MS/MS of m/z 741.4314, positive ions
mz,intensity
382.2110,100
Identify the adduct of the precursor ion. [2M+Na]+. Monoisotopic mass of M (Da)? 359.2209. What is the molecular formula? C20H29N3O3. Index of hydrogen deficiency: 8. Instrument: Bruker timsTOF Pro 2. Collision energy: 40 eV. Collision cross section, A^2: 270.2.
